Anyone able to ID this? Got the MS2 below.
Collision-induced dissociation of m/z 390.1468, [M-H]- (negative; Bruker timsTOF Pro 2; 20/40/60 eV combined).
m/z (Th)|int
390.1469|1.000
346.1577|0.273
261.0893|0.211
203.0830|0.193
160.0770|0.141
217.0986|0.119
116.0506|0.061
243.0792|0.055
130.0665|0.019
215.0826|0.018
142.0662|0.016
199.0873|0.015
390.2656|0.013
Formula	C22H21N3O4
Groups	carboxylic acid; amide; lactam; benzene ring; indole
Smiles	O=C(NC(Cc1c[nH]c2ccccc12)C(=O)O)c1ccc(N2CCCC2=O)cc1
